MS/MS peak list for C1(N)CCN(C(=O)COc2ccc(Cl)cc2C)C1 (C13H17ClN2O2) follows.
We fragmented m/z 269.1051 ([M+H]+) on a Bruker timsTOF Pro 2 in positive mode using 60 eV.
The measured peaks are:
125.0156 (999) (C7H6Cl+); 112.0753 (102) (C6H10NO+); 110.0589 (38) (C6H8NO+); 107.0491 (31) (C7H7O+); 99.0917 (31) (C5H11N2+); 98.9998 (343) (C5H4Cl+); 91.0540 (253) (C7H7+); 89.0389 (775) (C7H5+); 85.0760 (589) (C4H9N2+); 84.0446 (89) (C4H6NO+); 82.0653 (412) (C5H8N+); 71.0601 (103) (C3H7N2+); 70.0653 (279) (C4H8N+); 68.0497 (839) (C4H6N+)
